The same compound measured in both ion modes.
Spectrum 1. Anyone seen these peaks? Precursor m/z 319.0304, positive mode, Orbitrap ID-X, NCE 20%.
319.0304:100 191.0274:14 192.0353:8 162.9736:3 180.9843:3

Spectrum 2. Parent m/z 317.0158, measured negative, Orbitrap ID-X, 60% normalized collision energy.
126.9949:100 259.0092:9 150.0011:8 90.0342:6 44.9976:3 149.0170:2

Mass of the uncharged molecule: 318.0231 from 319.0304 as [M+H]+, 318.0231 from 317.0158 as [M-H]-.
formula	C15H11ClN2O2S
smiles	O=C(COc1ccc(Cl)cc1)Nc1ccc2ncsc2c1
